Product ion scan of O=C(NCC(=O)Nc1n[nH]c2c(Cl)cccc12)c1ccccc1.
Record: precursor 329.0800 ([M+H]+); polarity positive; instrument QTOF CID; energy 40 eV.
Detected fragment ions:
data = [(77.0393,0.17,"C6H5+"),(105.0339,1.00,"C7H5O+"),(133.0638,0.15),(134.0627,0.03),(168.0327,0.45,"C7H7ClN3+")]
Ion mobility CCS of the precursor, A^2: 176.8
